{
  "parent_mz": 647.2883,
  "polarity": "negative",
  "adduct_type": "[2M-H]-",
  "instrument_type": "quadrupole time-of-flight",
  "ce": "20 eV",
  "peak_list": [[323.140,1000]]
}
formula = C19H20N2O3
precursor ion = C38H39N4O6-
fragments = 323.140 C19H19N2O3-
